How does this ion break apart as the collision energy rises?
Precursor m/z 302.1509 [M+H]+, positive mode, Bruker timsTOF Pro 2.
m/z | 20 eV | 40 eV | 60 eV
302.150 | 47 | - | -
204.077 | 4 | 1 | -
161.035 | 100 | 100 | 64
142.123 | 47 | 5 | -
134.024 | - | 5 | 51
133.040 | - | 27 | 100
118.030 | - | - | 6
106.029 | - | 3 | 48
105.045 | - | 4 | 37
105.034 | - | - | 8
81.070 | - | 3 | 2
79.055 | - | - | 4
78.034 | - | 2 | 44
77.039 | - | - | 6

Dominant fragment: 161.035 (C8H5N2O2+) at low energy, 133.040 (C7H5N2O+) at high energy.
formula	C16H19N3O3
smiles	O=C(c1cc(-c2ccoc2)n[nH]1)N1CCOCC1C1CCC1
